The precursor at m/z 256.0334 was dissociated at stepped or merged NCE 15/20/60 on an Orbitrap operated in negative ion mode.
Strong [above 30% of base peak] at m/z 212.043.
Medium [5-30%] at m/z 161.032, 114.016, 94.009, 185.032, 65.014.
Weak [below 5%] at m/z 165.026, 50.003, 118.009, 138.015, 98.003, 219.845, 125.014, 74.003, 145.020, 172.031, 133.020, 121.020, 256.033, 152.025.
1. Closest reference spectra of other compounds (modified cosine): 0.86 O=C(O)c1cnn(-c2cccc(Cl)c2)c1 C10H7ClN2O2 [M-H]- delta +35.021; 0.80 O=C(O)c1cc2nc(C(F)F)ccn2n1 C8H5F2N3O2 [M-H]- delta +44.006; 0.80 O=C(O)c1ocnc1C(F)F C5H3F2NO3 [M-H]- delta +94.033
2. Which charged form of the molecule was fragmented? [M-H]-
3. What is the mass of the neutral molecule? 257.0412
4. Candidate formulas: C8H17ClNO2PS (+0.2 ppm), C10H6F3N3O2 (-2.1 ppm), C7H13ClFN3O2S (+2.2 ppm), C13H5F2N3O (+2.4 ppm); 13 CHNOPSFCl formulas within 5 ppm
5. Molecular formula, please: C10H6F3N3O2
6. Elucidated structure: O=C(O)c1ccn(-c2ccc(C(F)(F)F)cn2)n1
